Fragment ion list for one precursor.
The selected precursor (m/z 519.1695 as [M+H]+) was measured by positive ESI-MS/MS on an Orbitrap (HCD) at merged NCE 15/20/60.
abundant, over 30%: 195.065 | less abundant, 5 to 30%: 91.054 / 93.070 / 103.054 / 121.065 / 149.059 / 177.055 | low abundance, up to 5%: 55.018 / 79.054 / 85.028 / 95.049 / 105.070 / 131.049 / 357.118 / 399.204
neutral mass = 518.1636
precursor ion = C22H31O14+
fragments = 195.065 C10H11O4+; 177.055 C10H9O3+; 149.059 C9H9O2+; 131.049 C9H7O+; 121.065 C8H9O+; 103.054 C8H7+; 93.070 C7H9+; 91.054 C7H7+
formula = C22H30O14
rdbe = 8
class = Organic oxygen compounds / Organooxygen compounds
np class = Terpenoids / Monoterpenoids
groups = lactone; alcohol; glycoside
smiles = C=CC1C2=CCOC(=O)C2=COC1OC1OC(COC2OC(CO)C(O)C(O)C2O)C(O)C(O)C1O
name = 6'-O-beta-D-Glucosylgentiopicroside
